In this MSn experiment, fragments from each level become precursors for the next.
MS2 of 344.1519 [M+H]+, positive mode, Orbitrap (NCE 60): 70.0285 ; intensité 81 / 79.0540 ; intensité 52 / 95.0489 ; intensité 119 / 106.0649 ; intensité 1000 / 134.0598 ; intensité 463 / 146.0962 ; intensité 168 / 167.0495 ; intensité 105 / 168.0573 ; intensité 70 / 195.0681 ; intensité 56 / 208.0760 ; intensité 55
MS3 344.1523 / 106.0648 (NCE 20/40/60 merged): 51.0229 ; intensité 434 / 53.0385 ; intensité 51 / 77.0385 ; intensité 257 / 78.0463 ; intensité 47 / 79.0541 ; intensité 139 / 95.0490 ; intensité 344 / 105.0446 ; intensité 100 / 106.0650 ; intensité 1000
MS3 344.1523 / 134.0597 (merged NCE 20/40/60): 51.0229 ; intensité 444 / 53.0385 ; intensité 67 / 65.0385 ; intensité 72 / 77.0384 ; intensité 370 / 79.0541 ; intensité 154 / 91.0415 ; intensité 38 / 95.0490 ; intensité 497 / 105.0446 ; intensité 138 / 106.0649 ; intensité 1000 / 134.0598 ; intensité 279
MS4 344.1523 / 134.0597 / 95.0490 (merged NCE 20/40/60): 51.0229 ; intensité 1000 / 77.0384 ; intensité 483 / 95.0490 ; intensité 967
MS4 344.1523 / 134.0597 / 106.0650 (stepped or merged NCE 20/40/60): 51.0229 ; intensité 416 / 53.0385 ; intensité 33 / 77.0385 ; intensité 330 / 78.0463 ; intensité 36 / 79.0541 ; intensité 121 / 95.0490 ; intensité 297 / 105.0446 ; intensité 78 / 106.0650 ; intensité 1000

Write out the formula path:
C19H23ClN3O+, minus C12H15ClN2O gives C7H8N+
C19H23ClN3O+, minus C11H15ClN2 gives C8H8NO+, minus C2HN gives C6H7O+
C19H23ClN3O+, minus C11H15ClN2 gives C8H8NO+, minus CO gives C7H8N+
{"formula": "C19H22ClN3O", "smiles": "Cc1ccc(N2CCN(C(=O)N(C)c3ccccc3)CC2)cc1Cl"}
